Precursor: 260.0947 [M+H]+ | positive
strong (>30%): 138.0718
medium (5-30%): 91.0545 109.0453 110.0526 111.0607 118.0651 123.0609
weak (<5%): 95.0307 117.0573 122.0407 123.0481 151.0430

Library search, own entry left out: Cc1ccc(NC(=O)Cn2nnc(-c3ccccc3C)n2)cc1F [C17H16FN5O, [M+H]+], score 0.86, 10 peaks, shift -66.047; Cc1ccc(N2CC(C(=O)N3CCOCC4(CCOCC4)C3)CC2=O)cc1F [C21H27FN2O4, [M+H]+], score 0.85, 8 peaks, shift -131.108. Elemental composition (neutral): C12H10FN5O. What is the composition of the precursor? C12H11FN5O+. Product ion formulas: 138.0718 C8H9FN+, 111.0607 C7H8F+, 110.0526 C7H7F+, 109.0453 C7H6F+, 91.0545 C7H7+. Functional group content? amide; nitrile; benzene ring; aryl fluoride. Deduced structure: C(=O)(Cn1cnnc1C#N)Nc1ccc(C)c(F)c1. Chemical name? 2-(3-cyano-4H-1,2,4-triazol-4-yl)-N-(3-fluoro-4-methylphenyl)acetamide. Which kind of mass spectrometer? Bruker timsTOF Pro 2. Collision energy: 40 eV. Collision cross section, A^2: 167.1.
